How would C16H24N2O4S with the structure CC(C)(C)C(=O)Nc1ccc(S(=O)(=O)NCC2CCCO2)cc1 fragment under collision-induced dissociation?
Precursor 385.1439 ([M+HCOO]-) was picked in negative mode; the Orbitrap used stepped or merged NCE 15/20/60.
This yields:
92.0499: 2 <C6H6N->, 122.0240: 12, 150.0187: 3, 175.0993: 25, 176.1071: 34 <C11H14NO->, 178.0865: 2,
181.9908: 7 <C7H4NO3S->, 191.0941: 7, 339.1380: 100 <C16H23N2O4S->
